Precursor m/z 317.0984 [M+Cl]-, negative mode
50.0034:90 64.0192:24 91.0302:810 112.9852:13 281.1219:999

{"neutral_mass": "282.1292", "formula": "C13H16F2N4O", "smiles": "N#Cc1ccc(C(=O)NC2CCN(CC(F)F)CC2)[nH]1", "instrument": "Orbitrap ID-X", "collision_energy": "stepped or merged NCE 15/20/60"}
